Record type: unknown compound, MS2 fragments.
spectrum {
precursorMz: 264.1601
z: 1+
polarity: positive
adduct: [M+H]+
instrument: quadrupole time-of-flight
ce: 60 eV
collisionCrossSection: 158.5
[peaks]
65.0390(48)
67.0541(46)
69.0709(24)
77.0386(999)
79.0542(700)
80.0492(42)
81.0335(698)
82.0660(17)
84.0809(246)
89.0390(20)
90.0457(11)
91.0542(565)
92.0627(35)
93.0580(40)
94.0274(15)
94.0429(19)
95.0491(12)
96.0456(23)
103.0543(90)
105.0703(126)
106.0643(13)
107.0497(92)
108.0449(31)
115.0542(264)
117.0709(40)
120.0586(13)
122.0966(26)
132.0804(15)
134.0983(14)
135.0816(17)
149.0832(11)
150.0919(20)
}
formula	C15H21NO3
smiles	O=C(CC1(O)CCC1)N1CCCCC1c1ccco1
